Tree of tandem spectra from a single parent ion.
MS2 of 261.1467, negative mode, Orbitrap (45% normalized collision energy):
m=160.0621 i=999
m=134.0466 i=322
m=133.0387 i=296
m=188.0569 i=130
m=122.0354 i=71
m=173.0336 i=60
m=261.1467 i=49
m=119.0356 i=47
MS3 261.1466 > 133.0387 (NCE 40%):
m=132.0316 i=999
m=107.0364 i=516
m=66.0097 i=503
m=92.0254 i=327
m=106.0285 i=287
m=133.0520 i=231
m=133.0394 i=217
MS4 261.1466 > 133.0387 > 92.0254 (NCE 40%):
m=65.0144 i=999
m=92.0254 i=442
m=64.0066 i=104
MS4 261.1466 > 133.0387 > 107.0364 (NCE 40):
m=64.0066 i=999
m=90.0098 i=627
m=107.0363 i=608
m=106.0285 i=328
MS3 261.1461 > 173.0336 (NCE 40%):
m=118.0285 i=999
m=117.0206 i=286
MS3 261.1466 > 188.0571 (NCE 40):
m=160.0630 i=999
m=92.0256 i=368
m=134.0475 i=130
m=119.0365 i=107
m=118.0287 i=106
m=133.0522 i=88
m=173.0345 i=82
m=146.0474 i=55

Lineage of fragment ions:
C12H17N6O- -(C7H14NO)-> C5H3N5- -(CHN2)-> C4H2N3-
C12H17N6O- -(C7H14NO)-> C5H3N5- -(CN)-> C4H3N4-
C12H17N6O- -(C5H14N)-> C7H3N5O-
C12H17N6O- -(C4H11N)-> C8H6N5O-
adduct	[M-H]-
formula	C12H18N6O
smiles	CC(Nc1ncnc2nc[nH]c12)C(=O)NC(C)(C)C
